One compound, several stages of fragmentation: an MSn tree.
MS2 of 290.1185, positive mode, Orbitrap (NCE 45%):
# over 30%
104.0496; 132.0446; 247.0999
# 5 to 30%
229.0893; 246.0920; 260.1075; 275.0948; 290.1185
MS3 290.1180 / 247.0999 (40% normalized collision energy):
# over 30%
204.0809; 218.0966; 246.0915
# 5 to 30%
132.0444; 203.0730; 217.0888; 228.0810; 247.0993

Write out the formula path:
C19H16NO2+, minus C2H3O gives C17H13NO+
- Adduct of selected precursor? [M+H]+
- Which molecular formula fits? C19H15NO2
- Please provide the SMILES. COc1ccc2cc(C(=O)C=Cc3cccnc3)ccc2c1
